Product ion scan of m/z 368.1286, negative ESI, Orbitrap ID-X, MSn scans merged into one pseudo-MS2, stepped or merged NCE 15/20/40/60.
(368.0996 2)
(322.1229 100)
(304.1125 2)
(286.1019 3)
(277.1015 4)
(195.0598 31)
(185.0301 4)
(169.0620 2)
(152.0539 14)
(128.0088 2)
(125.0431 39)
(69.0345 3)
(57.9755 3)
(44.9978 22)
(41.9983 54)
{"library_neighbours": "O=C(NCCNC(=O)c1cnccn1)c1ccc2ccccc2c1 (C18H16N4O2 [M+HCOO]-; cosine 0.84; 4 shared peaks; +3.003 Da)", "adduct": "[M+HCOO]-", "neutral_mass": "323.1304", "formula": "C15H21N3O3S", "precursor_ion": "C16H22N3O5S-", "smiles": "NC(=O)C1(O)CCN(C(=O)c2scnc2C2CCCC2)CC1"}
